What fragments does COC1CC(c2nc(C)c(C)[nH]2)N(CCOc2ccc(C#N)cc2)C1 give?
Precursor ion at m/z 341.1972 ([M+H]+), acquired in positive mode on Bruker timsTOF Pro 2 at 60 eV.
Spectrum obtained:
5-30% at m/z 78.035, 80.050, 93.058, 135.092, 213.103.
30-100% at m/z 94.066, 97.077, 147.093.
